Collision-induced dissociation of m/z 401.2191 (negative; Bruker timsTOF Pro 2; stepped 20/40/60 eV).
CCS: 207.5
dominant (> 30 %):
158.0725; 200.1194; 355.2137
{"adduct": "[M+HCOO]-", "formula": "C20H28N4O2", "smiles": "CC(C)n1nc(-c2ccccc2)cc1NC(=O)NC1CCC(CO)CC1", "name": "3-[3-phenyl-1-(propan-2-yl)-1H-pyrazol-5-yl]-1-[(1s,4s)-4-(hydroxymethyl)cyclohexyl]urea"}
